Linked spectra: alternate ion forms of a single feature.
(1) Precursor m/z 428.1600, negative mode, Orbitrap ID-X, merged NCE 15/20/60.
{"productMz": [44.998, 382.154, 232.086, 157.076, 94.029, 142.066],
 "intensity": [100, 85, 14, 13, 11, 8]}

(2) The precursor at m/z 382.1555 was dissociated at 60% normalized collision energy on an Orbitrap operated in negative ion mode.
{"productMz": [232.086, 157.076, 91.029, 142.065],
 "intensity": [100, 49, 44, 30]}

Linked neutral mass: 383.1618 from 428.1600 as [M+HCOO]-; 383.1628 from 382.1555 as [M-H]-
What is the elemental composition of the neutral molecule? C24H21N3O2. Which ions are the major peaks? from the [M+HCOO]- precursor, 382.154 C24H20N3O2-, 232.086 C15H10N3-, 142.066 C10H8N-, 94.029 C5H4NO-. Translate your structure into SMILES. O=c1c(C(=O)Nc2cc(C)nc3ccccc23)cccn1Cc1ccccc1C.
